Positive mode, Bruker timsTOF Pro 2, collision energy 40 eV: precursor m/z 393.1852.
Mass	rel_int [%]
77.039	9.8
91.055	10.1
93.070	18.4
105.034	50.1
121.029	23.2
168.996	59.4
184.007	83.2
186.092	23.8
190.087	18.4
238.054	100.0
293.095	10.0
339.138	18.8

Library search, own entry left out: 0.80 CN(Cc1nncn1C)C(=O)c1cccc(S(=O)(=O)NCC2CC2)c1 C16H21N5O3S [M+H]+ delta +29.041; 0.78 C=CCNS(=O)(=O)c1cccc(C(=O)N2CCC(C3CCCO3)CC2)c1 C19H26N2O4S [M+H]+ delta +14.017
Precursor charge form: [M+H]+
Candidate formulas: C19H33ClO4S (-2.3 ppm), C20H28N2O4S (+2.4 ppm), C18H30FO6P (+3.9 ppm), C14H29N6O3PS (+5.0 ppm), C14H31Cl2FN4O3 (+5.6 ppm); 103 CHNOPSFCl formulas within 10 ppm
Which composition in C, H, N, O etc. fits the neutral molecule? C20H28N2O4S
Which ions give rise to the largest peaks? 238.054 C11H12NO3S+; 184.007 C7H6NO3S+; 168.996 C7H5O3S+
Structure, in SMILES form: CCOC1CC2(CCN(C(=O)c3cccc(S(=O)(=O)NCC4CC4)c3)C2)C1
